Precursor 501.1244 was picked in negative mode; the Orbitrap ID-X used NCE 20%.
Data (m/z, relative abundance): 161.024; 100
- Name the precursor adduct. [M+HCOO]-
- What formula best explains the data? C20H24O12
- What's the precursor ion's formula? C21H25O14-
- Note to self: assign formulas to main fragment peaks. 161.024 C9H5O3-
- Is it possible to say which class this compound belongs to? Coumarins and derivatives / Coumarin glycosides
- Which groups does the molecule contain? alcohol, glycoside, benzene ring
- SMILES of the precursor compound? O=c1ccc2ccc(OC3OC(COC4OCC(O)C(O)C4O)C(O)C(O)C3O)cc2o1
- Reported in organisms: Stellera chamaejasme
